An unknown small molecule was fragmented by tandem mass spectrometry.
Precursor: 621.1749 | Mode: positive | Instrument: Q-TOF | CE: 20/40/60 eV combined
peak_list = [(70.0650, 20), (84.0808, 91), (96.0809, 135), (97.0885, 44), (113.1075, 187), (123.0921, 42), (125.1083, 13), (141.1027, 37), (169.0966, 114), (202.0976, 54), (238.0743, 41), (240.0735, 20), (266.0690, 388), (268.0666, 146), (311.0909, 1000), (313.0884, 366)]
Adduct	[2M+H]+
Formula	C13H15ClN4O3
Smiles	NC1CCCCN(Cc2nc(-c3ccc(Cl)o3)no2)C1=O
